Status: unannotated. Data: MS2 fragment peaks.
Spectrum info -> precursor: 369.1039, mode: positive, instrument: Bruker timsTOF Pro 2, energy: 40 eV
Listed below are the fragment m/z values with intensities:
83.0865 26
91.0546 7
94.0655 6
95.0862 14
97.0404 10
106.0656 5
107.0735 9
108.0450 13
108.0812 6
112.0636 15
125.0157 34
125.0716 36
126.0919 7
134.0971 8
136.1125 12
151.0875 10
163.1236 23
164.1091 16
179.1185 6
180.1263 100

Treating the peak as [M+H]+ leaves a neutral of 369.1039 - 1.0073 = 368.0966 Da.
Elemental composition C17H21ClN2O3S (+1.3 ppm, RDBE 8), picked from 145 formulas within 10 ppm.
With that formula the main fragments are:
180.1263 C10H16N2O+, loss of C7H6ClO2S
163.1236 C10H15N2+, loss of C7H7ClO3S
151.0875 C8H11N2O+, loss of C9H11ClO2S
136.1125 C9H14N+, loss of C8H8ClNO3S
125.0716 C6H9N2O+, loss of C11H13ClO2S
125.0157 C7H6Cl+, loss of C10H16N2O3S; chlorobenzyl
112.0636 C5H8N2O+, loss of C12H14ClO2S
108.0450 C6H6NO+, loss of C11H16ClNO2S
83.0865 C6H11+, loss of C11H11ClN2O3S
Compound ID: 5-chloro-N-(3-cyclohexyl-4-methyl-1,2-oxazol-5-yl)-2-methylbenzene-1-sulfonamide; molecular formula C17H21ClN2O3S; SMILES Cc1ccc(Cl)cc1S(=O)(=O)Nc1onc(C2CCCCC2)c1C
